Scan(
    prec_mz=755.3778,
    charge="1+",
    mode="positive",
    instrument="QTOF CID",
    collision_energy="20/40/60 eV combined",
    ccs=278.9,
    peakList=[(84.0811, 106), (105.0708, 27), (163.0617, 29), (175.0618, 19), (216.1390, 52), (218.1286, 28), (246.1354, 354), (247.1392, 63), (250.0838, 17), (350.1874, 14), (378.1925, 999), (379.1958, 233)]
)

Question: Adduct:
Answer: [2M+H]+
Question: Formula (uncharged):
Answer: C21H23N5O2
Question: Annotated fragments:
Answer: 378.1925 C21H24N5O2+; 246.1354 C12H16N5O+; 84.0811 C5H10N+
Question: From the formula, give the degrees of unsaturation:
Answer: 13
Question: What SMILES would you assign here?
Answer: O=C(NC1CCN(C(=O)CCc2ccccc2)CC1)c1cccc2nn[nH]c12
